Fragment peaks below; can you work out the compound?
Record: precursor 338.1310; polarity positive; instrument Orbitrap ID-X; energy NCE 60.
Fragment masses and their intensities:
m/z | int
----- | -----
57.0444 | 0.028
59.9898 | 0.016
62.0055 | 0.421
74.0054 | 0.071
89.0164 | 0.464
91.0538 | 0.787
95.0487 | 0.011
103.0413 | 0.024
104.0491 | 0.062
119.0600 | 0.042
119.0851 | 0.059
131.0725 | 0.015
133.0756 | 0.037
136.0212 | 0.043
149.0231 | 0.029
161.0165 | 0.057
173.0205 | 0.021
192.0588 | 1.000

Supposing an [M+H]+ ion, M works out to 338.1310 - 1.0073 = 337.1237 Da.
Formula: C19H19N3OS, -3.4 ppm, RDBE 12 (one of 30 candidates at 5 ppm).
Annotated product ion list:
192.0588 C9H10N3S+, loss of C10H10O
161.0165 C8H5N2S+, loss of C11H15NO
119.0851 C9H11+, loss of C10H9N3OS
91.0538 C7H7+, loss of C12H13N3OS; benzyl/tropylium
Matched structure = N-methyl-2-phenyl-N-(5-phenyl-1,3,4-thiadiazol-2-yl)butanamide, C19H19N3OS, CCC(C(=O)N(C)c1nnc(-c2ccccc2)s1)c1ccccc1
